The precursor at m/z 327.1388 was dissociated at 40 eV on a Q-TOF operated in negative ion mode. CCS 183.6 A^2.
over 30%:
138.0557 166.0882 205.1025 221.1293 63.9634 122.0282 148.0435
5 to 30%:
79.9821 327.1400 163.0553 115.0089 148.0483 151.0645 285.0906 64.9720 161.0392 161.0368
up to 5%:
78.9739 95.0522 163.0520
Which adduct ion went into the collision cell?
[M-H]-
Which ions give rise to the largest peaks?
221.1293 C12H17N2O2-, 205.1025 C8H17N2O2S-, 166.0882 C9H12NO2-, 138.0557 C7H8NO2-, 63.9634 O2S-
What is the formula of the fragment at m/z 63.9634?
O2S-
Interpret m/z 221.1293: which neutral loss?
C3H6O2S
Elemental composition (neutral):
C15H24N2O4S
Double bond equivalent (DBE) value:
5
Inferred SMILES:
CCCS(=O)(=O)NC1CCN(C(=O)c2ccoc2CC)CC1
Which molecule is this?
N-[1-(2-ethylfuran-3-carbonyl)piperidin-4-yl]propane-1-sulfonamide
